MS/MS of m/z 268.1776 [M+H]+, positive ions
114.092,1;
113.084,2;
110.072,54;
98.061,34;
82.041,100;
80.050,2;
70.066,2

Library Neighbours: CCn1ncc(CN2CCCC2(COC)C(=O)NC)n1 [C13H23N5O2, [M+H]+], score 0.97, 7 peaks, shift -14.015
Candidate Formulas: C9H22FN5O3 (-1.3 ppm), C12H21N5O2 (+3.0 ppm), C10H26N3O3P (-3.2 ppm), C11H25NO6 (+8.0 ppm), C9H25N5O2S (-9.6 ppm); 7 CHNOPSFCl formulas within 10 ppm
Formula: C12H21N5O2
Diagnostic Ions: 70.066 = pyrrolinium (proline/pyrrolidine immonium)
Smiles: CCn1ncc(CN2CCCC2(COC)C(N)=O)n1
Name: 1-[(2-ethyl-2H-1,2,3-triazol-4-yl)methyl]-2-(methoxymethyl)pyrrolidine-2-carboxamide
Instrument: Bruker timsTOF Pro 2
Collision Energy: 60 eV
Ccs: 161.2
